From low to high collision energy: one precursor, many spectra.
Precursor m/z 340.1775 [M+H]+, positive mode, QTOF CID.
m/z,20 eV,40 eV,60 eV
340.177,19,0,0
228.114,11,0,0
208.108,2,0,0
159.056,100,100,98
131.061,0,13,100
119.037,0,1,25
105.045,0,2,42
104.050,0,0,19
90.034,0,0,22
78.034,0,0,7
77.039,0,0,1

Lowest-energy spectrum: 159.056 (C9H7N2O+) on top. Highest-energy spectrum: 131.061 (C8H7N2+) on top.
1. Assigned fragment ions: 228.114 C13H14N3O+; 159.056 C9H7N2O+; 131.061 C8H7N2+; 105.045 C6H5N2+
2. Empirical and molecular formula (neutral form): C18H21N5O2
3. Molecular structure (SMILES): c1ccn2c(C)nc(C(=O)N3CCCC3c3noc(C(C)C)n3)c2c1
